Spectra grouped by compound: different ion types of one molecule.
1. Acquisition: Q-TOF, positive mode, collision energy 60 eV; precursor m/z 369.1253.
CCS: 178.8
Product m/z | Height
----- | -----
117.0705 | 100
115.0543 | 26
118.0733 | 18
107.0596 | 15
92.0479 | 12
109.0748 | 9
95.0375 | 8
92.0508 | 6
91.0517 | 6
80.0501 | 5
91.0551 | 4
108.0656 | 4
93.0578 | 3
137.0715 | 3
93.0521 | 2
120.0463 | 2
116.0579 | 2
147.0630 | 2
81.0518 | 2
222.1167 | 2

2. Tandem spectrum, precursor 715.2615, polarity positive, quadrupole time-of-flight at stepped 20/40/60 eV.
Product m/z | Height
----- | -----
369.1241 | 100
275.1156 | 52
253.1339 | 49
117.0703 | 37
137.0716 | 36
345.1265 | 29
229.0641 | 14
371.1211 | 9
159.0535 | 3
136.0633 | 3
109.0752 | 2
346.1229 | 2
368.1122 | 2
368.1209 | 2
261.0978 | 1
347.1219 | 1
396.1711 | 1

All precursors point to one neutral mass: 346.1361 from 369.1253 as [M+Na]+, 346.1361 from 715.2615 as [2M+Na]+.
Which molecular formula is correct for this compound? C18H22N2O3S
Main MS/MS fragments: from the [M+Na]+ precursor, 117.0705 C9H9+; 115.0543 C9H7+; 107.0596 C6H7N2+; 92.0508 C6H6N+; 91.0551 C7H7+
Which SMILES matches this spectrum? CCS(=O)(=O)Nc1ccc(NC2CCc3ccccc32)cc1OC
